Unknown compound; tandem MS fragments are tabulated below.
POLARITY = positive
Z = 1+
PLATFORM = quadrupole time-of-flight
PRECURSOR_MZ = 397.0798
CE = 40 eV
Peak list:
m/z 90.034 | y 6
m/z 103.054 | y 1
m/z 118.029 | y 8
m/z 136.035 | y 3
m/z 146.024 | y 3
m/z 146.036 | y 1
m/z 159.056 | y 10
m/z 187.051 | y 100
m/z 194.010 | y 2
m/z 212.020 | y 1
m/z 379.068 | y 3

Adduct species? [M+H]+
What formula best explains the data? C19H16N4O2S2
What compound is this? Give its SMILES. Cc1nnc(-c2ccc(C(=O)Nc3nc(-c4ccc(C)s4)c(C)s3)cc2)o1
